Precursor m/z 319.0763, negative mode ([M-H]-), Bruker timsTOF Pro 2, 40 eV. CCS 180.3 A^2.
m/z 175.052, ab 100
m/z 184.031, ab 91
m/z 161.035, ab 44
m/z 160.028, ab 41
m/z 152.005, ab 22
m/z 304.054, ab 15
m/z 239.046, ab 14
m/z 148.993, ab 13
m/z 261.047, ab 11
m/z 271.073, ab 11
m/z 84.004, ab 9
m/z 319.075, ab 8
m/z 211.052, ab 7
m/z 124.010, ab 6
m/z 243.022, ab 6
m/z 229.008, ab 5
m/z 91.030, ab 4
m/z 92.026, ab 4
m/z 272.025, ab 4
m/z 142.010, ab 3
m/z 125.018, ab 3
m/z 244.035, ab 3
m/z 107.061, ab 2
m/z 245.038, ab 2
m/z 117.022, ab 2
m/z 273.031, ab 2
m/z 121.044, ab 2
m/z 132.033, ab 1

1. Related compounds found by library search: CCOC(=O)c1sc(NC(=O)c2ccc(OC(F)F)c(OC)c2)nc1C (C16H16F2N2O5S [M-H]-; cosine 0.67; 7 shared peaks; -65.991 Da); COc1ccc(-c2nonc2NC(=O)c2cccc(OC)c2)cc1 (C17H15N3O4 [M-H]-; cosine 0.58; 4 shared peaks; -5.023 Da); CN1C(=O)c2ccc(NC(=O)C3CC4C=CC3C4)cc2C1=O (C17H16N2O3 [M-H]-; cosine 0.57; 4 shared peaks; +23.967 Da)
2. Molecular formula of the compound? C15H16N2O4S
3. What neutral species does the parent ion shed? CH3 (a methyl radical) to 304.054
4. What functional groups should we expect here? ester, amide, methoxy, benzene ring, thiazole
5. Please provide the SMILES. N(C(=O)c1cccc(OC)c1)c1nc(CC)c(C(=O)OC)s1
